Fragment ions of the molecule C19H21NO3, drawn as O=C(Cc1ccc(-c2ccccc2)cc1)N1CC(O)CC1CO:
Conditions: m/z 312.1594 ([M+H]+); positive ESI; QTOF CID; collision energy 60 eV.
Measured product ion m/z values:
{167.086, 100%} = C13H11+
{165.070, 67%} = C13H9+
{152.063, 56%} = C12H8+
{82.066, 10%} = C5H8N+
{128.063, 7%}
{141.070, 6%}
{100.077, 5%} = C5H10NO+
{151.055, 4%} = C12H7+
{118.087, 3%} = C5H12NO2+
{115.055, 2%}
{80.051, 2%} = C5H6N+
